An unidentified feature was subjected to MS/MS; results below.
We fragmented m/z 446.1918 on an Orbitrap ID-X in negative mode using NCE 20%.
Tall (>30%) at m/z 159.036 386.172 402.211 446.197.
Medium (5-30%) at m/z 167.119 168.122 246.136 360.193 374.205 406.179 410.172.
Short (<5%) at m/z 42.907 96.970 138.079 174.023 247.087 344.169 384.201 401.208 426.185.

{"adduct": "[M-H]-", "formula": "C21H24F3N7O", "smiles": "CNc1nc(C)nc(NC2CCCC(C(=O)NCc3ccc(C#N)cc3C(F)(F)F)C2)n1"}
